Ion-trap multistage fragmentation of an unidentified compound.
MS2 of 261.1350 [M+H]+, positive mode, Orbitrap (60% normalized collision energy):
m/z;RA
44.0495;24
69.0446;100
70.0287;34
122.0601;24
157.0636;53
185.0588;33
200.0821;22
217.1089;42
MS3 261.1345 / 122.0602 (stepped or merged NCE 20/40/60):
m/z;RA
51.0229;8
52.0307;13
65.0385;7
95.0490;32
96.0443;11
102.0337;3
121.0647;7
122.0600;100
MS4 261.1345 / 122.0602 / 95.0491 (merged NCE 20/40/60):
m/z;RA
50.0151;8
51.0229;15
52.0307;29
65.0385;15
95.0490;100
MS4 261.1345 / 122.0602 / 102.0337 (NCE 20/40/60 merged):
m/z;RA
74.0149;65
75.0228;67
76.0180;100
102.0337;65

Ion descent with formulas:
C13H17N4O2+, minus C6H9N3O gives C7H8NO+, minus CHN gives C6H7O+
C13H17N4O2+, minus C6H9N3O gives C7H8NO+, minus H4O gives C7H4N+
Give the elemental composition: C13H16N4O2
What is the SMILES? COc1ccc(Nc2nccc(NCCO)n2)cc1
Q: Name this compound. Cardiogenol C
